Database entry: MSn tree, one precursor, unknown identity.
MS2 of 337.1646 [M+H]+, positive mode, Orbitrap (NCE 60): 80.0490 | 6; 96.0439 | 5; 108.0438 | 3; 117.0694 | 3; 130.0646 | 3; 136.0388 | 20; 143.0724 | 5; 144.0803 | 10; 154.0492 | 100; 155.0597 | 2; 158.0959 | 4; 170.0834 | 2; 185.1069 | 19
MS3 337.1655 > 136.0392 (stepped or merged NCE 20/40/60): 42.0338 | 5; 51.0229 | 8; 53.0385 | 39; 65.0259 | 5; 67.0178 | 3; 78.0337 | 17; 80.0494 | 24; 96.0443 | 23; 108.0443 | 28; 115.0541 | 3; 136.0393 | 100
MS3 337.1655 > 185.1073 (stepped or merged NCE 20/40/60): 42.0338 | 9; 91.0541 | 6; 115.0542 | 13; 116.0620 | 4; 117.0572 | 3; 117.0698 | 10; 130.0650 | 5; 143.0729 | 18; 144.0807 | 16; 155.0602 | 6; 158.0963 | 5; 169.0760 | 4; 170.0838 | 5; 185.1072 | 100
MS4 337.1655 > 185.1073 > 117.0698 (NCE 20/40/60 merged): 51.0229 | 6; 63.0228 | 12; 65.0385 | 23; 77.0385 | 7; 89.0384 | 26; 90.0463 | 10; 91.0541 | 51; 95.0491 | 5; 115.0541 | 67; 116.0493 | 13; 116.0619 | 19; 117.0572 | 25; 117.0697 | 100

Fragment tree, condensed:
C19H21N4O2+ -(C12H15N3)-> C7H6NO2+
C19H21N4O2+ -(C7H8N2O2)-> C12H13N2+
Formula: C19H20N4O2
Smiles: Cn1cc(-c2ccc(CCNC(=O)c3cccn(C)c3=O)cc2)cn1
